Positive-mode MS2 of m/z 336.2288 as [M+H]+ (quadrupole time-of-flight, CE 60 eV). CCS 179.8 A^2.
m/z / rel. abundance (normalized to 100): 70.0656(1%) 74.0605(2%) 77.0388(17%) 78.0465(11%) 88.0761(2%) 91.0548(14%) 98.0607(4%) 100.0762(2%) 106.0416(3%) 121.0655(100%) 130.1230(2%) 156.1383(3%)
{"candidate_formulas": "C18H29N3O3 (+1.9 ppm), C17H34ClNO3 (-3.6 ppm), C16H26FN7 (-5.5 ppm), C18H29F4N (-6.2 ppm), C13H27F2N7O (-8.9 ppm); 16 CHNOPSFCl formulas within 10 ppm", "formula": "C18H29N3O3", "fragments": "121.0655 C8H9O+, 98.0607 C5H8NO+, 91.0548 C7H7+, 78.0465 C6H6+, 77.0388 C6H5+", "smiles": "COc1ccc(CNC(=O)NCC2CN(CC(C)C)CCO2)cc1"}
